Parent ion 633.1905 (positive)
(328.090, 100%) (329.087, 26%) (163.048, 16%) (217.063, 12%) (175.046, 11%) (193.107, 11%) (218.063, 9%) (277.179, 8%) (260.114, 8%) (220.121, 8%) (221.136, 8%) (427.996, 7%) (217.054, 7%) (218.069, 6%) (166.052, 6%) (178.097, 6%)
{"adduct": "[2M+Na]+", "neutral_mass": "305.1012", "formula": "C14H15N3O5", "smiles": "CC(OC(=O)CCn1c(=O)[nH]c(=O)c2ccccc21)C(N)=O", "instrument": "Bruker timsTOF Pro 2", "collision_energy": "60 eV", "ccs": "231.8"}
